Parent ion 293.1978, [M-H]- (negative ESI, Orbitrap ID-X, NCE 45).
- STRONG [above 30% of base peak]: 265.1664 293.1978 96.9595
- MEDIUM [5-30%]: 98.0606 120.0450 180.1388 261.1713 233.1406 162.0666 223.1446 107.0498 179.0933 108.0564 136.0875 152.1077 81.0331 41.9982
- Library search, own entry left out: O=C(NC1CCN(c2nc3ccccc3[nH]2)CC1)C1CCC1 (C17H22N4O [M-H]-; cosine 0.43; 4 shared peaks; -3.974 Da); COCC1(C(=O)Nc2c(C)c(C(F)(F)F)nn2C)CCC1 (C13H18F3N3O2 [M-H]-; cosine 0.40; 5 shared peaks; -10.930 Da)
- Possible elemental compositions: C10H27ClN8 (+1.2 ppm), C15H26N4O2 (-1.7 ppm), C14H30O6 (+2.8 ppm), C8H26N10S (-4.0 ppm); 5 CHNOPSFCl formulas within 5 ppm
- Based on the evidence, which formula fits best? C15H26N4O2
- What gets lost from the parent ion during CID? C2H4 (ethylene) to 265.1664, CH4O (methanol) to 261.1713
- Functional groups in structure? amide, methoxy
- Predicted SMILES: CCC(CC)(CNC(=O)C1(Cc2cn[nH]n2)CCC1)OC
